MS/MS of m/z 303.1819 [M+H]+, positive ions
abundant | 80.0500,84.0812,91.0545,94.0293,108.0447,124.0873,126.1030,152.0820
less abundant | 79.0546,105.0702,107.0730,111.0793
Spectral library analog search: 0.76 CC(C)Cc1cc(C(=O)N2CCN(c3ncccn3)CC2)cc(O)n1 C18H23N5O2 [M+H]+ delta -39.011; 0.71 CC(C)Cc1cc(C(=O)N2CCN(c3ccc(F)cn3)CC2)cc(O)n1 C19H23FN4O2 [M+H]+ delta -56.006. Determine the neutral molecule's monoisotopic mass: 302.1743. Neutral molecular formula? C16H22N4O2. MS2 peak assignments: 152.0820 C7H10N3O+; 108.0447 C6H6NO+; 94.0293 C5H4NO+. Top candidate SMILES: Cc1nn(C)c(NC(=O)c2cc(O)nc(CC(C)C)c2)c1C. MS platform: Bruker timsTOF Pro 2. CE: 60 eV. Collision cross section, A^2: 185.9.
